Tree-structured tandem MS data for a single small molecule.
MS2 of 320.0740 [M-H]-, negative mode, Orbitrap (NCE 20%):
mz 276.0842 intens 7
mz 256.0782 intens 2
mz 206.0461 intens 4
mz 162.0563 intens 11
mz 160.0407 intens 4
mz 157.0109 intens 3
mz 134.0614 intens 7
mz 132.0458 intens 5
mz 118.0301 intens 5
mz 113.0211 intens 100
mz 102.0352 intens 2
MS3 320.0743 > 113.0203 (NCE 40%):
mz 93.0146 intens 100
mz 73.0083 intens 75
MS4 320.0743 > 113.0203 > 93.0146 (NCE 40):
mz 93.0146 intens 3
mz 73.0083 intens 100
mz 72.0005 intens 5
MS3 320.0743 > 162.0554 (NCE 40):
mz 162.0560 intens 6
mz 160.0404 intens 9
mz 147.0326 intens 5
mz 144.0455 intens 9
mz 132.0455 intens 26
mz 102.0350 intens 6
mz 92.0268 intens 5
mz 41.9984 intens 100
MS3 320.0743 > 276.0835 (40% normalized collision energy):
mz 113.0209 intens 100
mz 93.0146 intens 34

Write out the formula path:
C16H12F2NO4- -(C10H9NO4)-> C6H3F2- -(FH)-> C6H2F-
C16H12F2NO4- -(C7H4F2O2)-> C9H8NO2-
C16H12F2NO4- -(CO2)-> C15H12F2NO2-
{"formula": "C16H13F2NO4", "smiles": "COc1cc(CNC(=O)c2cc(F)ccc2F)ccc1C(=O)O", "name": "4-{[(2,5-difluorophenyl)formamido]methyl}-2-methoxybenzoic acid"}
